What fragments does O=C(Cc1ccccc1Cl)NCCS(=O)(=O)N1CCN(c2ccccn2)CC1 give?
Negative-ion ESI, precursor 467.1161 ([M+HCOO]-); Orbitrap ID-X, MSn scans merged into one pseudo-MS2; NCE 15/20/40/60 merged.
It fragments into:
41.998 : 5 CNO- | 44.998 : 63 | 63.962 : 58 O2S- | 64.970 : 100 HO2S- | 78.986 : 3 CH3O2S- | 107.062 : 13 C6H7N2- | 119.062 : 4 C7H7N2- | 120.012 : 13 C3H6NO2S- | 125.016 : 32 C7H6Cl- | 162.104 : 4 C9H12N3- | 168.021 : 3 | 226.065 : 64 C9H12N3O2S- | 257.999 : 4 | 421.110 : 58 C19H22ClN4O3S-
